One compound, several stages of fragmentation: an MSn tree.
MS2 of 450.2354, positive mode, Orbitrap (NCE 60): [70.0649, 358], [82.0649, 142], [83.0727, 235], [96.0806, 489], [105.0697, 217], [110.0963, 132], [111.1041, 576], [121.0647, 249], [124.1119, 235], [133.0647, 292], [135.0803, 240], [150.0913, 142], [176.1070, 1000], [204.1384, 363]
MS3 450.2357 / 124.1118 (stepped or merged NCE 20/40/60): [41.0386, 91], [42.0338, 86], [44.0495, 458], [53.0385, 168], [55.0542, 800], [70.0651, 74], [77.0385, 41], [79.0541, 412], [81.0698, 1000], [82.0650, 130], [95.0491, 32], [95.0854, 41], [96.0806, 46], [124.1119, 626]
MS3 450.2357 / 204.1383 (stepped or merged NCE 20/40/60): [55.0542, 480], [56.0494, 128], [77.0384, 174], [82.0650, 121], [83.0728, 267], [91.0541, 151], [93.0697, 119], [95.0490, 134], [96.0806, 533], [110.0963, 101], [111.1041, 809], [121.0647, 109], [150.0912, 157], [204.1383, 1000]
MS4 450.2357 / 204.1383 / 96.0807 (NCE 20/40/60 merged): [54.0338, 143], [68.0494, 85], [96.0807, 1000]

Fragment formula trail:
C24H31F3N3O2+, minus C16H17F3N2O2 gives C8H14N+
C24H31F3N3O2+, minus C11H13F3N2O gives C13H18NO+, minus C7H8O gives C6H10N+
Which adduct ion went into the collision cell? [M+H]+. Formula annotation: C24H30F3N3O2. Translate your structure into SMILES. FC(F)(F)c1ccc(OC2CCN(C3CCN(CCOc4ccccc4)CC3)CC2)nc1.
